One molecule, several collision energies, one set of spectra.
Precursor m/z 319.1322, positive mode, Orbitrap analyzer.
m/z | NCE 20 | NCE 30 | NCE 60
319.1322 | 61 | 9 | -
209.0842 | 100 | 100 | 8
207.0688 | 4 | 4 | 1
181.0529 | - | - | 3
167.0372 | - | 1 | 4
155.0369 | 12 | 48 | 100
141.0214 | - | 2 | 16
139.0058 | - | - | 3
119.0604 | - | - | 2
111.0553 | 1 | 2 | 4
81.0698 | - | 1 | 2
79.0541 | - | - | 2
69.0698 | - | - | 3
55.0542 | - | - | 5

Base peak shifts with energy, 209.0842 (C11H14ClN2+) first, then 155.0369 (C7H8ClN2+) at the top of the ramp.
Q: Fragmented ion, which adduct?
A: [M+H]+
Q: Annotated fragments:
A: 209.0842 C11H14ClN2+; 155.0369 C7H8ClN2+; 141.0214 C6H6ClN2+
Q: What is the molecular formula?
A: C16H19ClN4O
Q: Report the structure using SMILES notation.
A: Cc1cnc(OCC2CCCN(c3ccncc3Cl)C2)nc1
